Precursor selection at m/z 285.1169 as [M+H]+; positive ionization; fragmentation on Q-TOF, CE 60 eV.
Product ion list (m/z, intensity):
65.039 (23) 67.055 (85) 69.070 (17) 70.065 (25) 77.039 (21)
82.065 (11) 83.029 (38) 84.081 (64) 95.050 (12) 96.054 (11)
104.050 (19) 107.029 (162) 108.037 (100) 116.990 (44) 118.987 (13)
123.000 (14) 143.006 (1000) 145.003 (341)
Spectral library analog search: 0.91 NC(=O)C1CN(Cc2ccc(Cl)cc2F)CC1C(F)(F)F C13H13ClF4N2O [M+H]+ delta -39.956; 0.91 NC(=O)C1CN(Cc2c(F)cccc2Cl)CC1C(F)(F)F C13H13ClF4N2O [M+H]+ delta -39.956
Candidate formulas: C14H18ClFN2O (+1.6 ppm), C11H19ClF2N2O2 (-2.4 ppm), C12H23ClFO2P (-4.2 ppm), C11H24O4S2 (-7.0 ppm); 29 CHNOPSFCl formulas within 10 ppm
Elemental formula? C14H18ClFN2O
Resolved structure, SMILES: CN(Cc1ccc(F)cc1Cl)C(=O)C1CCCC1N
Compound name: 2-amino-N-[(2-chloro-4-fluorophenyl)methyl]-N-methylcyclopentane-1-carboxamide
